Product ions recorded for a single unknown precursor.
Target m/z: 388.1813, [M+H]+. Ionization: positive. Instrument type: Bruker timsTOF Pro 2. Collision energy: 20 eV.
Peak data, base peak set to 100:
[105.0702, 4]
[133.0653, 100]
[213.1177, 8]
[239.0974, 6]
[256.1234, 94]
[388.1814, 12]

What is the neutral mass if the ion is [M+H]+? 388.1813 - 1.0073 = 387.1740 Da.
Even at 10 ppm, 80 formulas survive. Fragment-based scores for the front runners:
C14H20F3N9O -0.7 ppm, 100%
C17H19F2N9 +2.3 ppm, 100%
C19H25N5O2S +2.9 ppm, 100%
C15H25N5O7 -3.6 ppm, 100%
The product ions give C19H25N5O2S and C17H19F2N9 the same support; formula: C19H25N5O2S (+2.9 ppm, RDBE 10).
Main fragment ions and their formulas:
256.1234 C10H18N5OS+, loss of C9H8O
239.0974 C10H15N4OS+, loss of C9H11NO
213.1177 C9H17N4S+, loss of C10H9NO2
133.0653 C9H9O+, loss of C10H17N5OS
105.0702 C8H9+, loss of C11H17N5O2S
Suggested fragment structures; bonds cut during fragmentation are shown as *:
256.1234 *NC(=O)N1CCCN(c2nc(CC)ns2)CC1
239.0974 *C(=O)N1CCCN(c2nc(CC)ns2)CC1
213.1177 *N1CCCN(c2nc(CC)ns2)CC1
133.0653 *C1CCOc2ccccc21
Spectrum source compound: CCc1nsc(N2CCCN(C(=O)NC3CCOc4ccccc43)CC2)n1, C19H25N5O2S.
